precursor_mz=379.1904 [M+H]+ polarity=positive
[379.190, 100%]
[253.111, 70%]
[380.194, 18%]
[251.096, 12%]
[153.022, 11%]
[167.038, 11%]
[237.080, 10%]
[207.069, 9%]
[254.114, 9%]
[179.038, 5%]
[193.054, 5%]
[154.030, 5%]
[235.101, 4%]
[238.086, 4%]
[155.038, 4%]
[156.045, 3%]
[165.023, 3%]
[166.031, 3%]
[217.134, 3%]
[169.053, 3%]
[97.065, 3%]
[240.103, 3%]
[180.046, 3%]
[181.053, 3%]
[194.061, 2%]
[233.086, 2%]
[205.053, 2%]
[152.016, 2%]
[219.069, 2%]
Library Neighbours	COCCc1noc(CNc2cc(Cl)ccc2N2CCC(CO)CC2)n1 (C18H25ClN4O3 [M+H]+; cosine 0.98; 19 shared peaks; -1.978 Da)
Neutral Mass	378.1823
Candidate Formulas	C19H27ClN4O2 (+2.3 ppm), C18H35O2PS2 (+4.0 ppm), C22H25F3O2 (+6.5 ppm), C15H23ClN10 (+9.4 ppm); 79 CHNOPSFCl formulas within 10 ppm
Formula	C19H27ClN4O2
Smiles	C1CN(c2ccc(Cl)cc2NCc2nc(CC(C)C)no2)CCC1CO
Name	{1-[4-chloro-2-({[3-(2-methylpropyl)-1,2,4-oxadiazol-5-yl]methyl}amino)phenyl]piperidin-4-yl}methanol
Instrument	Bruker timsTOF Pro 2
Collision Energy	20/40/60 eV combined
Ccs	189.4
